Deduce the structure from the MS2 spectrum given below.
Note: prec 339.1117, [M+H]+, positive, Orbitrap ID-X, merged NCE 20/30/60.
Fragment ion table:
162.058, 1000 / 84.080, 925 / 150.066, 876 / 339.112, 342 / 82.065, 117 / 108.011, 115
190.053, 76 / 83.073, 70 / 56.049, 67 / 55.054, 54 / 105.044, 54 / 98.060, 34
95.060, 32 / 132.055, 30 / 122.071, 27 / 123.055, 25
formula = C14H18N4O4S
groups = sulfonamide, pyridine, piperidine
smiles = Cc1ccc(-c2noc(C3CCN(S(C)(=O)=O)CC3)n2)c(=O)[nH]1
